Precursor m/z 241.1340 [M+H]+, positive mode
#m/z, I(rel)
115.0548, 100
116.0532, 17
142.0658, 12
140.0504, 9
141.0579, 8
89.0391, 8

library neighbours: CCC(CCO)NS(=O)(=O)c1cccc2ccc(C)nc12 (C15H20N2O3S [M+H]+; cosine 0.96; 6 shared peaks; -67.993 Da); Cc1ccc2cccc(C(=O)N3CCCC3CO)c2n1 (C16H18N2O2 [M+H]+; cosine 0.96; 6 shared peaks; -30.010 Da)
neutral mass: 240.1263
formula: C15H16N2O
fragments: 142.0658 C10H8N+, 141.0579 C10H7N+, 140.0504 C10H6N+
smiles: c1cc(C(=O)N2CCCC2)c2nc(C)ccc2c1
name: 2-methyl-8-(pyrrolidine-1-carbonyl)quinoline
instrument: Bruker timsTOF Pro 2
collision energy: 60 eV
ccs: 152.2
